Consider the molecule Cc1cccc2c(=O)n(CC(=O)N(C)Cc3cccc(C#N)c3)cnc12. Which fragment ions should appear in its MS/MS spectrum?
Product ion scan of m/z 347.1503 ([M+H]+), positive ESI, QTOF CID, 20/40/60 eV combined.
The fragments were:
strong (>30%): 116.050 [C8H6N+] 143.061 [C9H7N2+] 173.072 [C10H9N2O+] 201.067 [C11H9N2O2+] 347.151 [C20H19N4O2+]
medium (5-30%): 89.039 [C7H5+] 159.092 [C10H11N2+] 161.072 [C9H9N2O+]
